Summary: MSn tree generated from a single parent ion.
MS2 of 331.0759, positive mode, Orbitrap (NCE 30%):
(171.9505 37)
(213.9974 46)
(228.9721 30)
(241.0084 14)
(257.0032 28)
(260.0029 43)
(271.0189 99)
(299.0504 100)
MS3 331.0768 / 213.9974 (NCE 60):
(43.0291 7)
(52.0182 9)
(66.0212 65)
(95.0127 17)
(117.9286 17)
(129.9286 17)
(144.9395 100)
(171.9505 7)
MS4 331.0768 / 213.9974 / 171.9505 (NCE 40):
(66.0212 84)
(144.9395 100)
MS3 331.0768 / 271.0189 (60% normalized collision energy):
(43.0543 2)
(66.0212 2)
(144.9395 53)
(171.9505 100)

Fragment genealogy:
C12H20BrN4O2+, minus C5H11NO2 gives C7H9BrN3+, minus C3H6 gives C4H3BrN3+
C12H20BrN4O2+, minus C3H8O gives C9H12BrN4O+
In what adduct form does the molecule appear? [M+H]+
MolecularFormula: C12H19BrN4O2
SMILES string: COCCCNC(=O)c1nc(NC(C)C)ncc1Br
